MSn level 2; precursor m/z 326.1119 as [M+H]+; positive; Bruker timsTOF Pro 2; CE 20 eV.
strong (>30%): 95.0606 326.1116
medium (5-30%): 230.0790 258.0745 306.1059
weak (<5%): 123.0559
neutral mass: 325.1038
precursor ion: C15H15F3N3O2+
fragments: 306.1059 C15H14F2N3O2+, 230.0790 C11H11F3NO+, 95.0606 C5H7N2+
neutral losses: FH (hydrogen fluoride) to 306.1059
formula: C15H14F3N3O2
rdbe: 9
groups: amide; benzene ring; pyrazole; trifluoromethyl
smiles: CC(C(=O)N1CCOc2c1cccc2C(F)(F)F)n1cccn1
